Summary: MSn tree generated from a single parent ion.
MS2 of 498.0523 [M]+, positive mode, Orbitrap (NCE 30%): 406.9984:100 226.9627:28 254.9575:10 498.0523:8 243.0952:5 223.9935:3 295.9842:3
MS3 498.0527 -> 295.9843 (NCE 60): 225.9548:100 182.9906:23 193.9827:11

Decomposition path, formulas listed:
C24H21ClN3OS3+ -(C12H12NS)-> C12H9ClN2OS2+
- So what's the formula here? C24H21ClN3OS3+
- Elucidated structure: CCn1c(=Cc2scc[n+]2Cc2ccccc2)sc(=C2Sc3cc(Cl)ccc3N2C)c1=O
